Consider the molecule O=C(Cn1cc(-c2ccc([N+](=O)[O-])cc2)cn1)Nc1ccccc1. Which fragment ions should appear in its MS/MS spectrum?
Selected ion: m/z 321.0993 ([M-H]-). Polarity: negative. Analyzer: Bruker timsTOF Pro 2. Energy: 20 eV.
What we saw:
321.0984 100
175.0517 51
202.0633 47
188.0474 9
